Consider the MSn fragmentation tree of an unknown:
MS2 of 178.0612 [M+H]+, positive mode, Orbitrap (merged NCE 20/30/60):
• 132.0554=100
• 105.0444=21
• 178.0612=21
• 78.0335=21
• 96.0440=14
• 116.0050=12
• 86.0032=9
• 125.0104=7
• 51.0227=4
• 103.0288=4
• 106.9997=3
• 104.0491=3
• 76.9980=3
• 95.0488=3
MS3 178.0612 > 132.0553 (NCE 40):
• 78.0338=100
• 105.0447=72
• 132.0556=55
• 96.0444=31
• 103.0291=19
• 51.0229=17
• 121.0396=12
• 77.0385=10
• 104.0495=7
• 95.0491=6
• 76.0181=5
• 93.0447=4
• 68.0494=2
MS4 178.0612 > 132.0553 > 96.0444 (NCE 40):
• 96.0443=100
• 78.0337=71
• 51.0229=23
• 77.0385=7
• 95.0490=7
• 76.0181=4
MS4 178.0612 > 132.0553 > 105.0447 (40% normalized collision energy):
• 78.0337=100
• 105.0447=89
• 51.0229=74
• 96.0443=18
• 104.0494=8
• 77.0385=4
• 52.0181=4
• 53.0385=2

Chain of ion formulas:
C8H8N3O2+ -(CH2O2)-> C7H6N3+ -(CHN)-> C6H5N2+
Molecular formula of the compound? C8H7N3O2
Any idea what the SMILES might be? c12ncccc1cnn2CC(=O)O
